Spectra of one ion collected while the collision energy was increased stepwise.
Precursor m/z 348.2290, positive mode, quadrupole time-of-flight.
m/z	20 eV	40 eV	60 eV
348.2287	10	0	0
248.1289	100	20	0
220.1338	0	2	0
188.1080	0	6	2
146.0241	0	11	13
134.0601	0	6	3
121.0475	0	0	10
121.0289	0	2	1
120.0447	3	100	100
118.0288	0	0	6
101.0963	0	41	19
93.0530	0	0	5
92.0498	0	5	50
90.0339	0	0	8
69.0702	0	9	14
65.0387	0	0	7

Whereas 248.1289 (C14H18NO3+) is the most intense fragment under gentle conditions, 120.0447 (C7H6NO+) prevails under harsh ones.
Adduct: [M+H]+
Formula: C19H29N3O3
Smiles: CCC(C)C(OC)C(=O)Nc1ccc(C(=O)N2CCN(C)CC2)cc1
